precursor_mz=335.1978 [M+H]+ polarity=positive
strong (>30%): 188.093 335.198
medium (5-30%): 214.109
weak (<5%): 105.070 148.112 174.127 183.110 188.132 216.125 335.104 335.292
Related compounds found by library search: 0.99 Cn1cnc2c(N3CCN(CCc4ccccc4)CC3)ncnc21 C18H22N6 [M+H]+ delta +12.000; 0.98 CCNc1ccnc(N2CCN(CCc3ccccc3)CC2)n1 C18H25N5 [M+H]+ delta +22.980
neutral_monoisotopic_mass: 334.1906
Write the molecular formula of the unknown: C19H22N6
Q: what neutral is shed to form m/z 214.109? C8H11N
Note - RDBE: 12
Best-matching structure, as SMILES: c1ccc(CCN2CCN(c3cc(-n4ccnc4)ncn3)CC2)cc1
Which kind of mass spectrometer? Orbitrap ID-X
Energy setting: 20% (normalized)
